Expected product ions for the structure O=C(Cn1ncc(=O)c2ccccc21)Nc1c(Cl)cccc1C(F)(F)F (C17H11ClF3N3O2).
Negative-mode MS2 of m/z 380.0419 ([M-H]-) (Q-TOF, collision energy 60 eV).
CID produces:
mass/charge: 77.040, 101.040, 102.034, 103.055, 116.039, 116.051, 117.045, 129.045, 130.042, 131.038, 145.041, 159.056
relative abundance: 13, 2, 5, 40, 2, 5, 4, 2, 7, 100, 60, 55
ion: C6H5-, -, -, -, -, -, C7H5N2-, C8H5N2-, -, -, C8H5N2O-, C9H7N2O-
